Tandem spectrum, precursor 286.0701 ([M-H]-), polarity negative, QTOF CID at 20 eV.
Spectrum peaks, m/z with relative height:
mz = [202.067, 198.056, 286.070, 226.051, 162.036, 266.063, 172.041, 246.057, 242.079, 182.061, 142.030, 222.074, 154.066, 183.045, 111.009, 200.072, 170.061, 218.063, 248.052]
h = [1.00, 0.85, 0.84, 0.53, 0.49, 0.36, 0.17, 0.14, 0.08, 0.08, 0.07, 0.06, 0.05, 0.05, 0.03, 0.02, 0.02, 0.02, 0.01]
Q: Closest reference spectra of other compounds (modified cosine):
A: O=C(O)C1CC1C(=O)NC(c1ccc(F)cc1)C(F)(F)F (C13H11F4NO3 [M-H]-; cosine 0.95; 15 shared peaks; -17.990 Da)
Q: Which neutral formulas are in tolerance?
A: C13H12F3NO3 (+1.6 ppm), C19H13NS (+1.8 ppm), C7H13F3N5O2P (+5.2 ppm), C13H15F2NO2S (-6.2 ppm), C11H12ClF2N5 (+8.5 ppm); 39 CHNOPSFCl formulas within 10 ppm
Q: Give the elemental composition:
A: C13H12F3NO3
Q: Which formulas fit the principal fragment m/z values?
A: 226.051 C13H8NO3-, 202.067 C12H9FNO-, 198.056 C12H8NO2-
Q: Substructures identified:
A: carboxylic acid; amide; benzene ring; trifluoromethyl
Q: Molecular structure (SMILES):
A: O=C(O)C1CC1C(=O)NC(c1ccccc1)C(F)(F)F
